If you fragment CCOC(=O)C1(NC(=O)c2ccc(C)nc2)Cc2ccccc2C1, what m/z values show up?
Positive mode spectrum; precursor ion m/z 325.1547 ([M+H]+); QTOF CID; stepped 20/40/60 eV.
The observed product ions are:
325.156, int 100;
251.119, int 65;
120.045, int 58;
93.058, int 37;
92.050, int 26;
234.092, int 12;
94.065, int 10;
137.071, int 9
CCS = 187.7
